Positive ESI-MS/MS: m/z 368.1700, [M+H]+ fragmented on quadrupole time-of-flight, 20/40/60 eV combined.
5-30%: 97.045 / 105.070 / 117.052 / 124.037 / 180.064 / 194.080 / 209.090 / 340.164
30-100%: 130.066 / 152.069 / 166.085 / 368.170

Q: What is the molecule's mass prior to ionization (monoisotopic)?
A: 367.1620
Q: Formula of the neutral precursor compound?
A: C17H20F3N5O
Q: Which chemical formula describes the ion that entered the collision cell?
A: C17H21F3N5O+
Q: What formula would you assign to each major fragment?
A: 194.080 C8H11F3NO+; 180.064 C7H9F3NO+; 166.085 C7H11F3N+; 152.069 C6H9F3N+; 105.070 C8H9+
Q: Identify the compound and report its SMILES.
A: Cc1ccc(Cc2nnn(CC(=O)N3CCCC(C(F)(F)F)C3)n2)cc1
